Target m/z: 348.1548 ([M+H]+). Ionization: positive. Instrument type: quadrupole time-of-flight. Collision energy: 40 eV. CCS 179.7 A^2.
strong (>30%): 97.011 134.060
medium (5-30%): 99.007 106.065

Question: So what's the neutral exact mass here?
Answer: 347.1468
Question: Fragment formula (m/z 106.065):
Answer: C7H8N+
Question: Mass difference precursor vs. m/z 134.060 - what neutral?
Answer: C10H15FN2S
Question: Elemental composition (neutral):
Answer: C18H22FN3OS
Question: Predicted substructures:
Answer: amide; tertiary amine; pyridine; pyrrolidine; thiophene
Question: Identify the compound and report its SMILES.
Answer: O=C(CCc1ccccn1)NCC1CC(F)CN1Cc1cccs1
